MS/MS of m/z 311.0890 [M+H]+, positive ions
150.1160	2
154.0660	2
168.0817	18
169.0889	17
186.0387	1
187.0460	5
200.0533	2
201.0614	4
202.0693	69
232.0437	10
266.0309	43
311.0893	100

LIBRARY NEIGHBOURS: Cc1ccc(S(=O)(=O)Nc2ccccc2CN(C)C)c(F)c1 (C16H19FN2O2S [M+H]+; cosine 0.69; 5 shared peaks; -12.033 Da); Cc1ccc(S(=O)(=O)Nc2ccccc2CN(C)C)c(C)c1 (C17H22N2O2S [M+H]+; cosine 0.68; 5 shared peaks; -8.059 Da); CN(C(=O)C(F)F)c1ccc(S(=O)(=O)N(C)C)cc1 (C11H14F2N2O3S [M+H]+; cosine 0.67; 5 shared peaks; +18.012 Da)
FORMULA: C14H18N2O2S2
NEUTRAL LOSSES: C2H7N (dimethylamine or ethylamine) to 266.0309
SMILES: Cc1ccc(S(=O)(=O)Nc2cccc(CN(C)C)c2)s1
INSTRUMENT: Bruker timsTOF Pro 2
COLLISION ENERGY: 20 eV
CCS: 172.2
